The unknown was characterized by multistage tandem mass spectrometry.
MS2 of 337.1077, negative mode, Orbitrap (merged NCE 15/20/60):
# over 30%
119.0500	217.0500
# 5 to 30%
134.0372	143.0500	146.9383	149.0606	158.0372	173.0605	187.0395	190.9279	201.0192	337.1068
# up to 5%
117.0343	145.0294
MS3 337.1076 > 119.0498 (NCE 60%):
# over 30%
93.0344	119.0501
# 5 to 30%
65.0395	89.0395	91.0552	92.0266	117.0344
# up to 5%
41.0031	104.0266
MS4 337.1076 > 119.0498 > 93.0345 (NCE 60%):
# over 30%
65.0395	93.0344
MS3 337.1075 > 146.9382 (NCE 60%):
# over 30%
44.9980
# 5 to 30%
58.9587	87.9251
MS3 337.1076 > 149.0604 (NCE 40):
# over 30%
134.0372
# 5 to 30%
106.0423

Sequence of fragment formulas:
C20H17O5- -(C12H10O4)-> C8H7O- -(C2H2)-> C6H5O-
C20H17O5- -(C11H8O3)-> C9H9O2-
Identify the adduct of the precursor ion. [M-H]-. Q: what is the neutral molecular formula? C20H18O5. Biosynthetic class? Shikimates and Phenylpropanoids > Diarylheptanoids > Linear diarylheptanoids. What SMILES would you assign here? COc1cc(C=CC(=O)CC(=O)C=Cc2ccc(O)cc2)ccc1O. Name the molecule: Demethoxycurcumin.
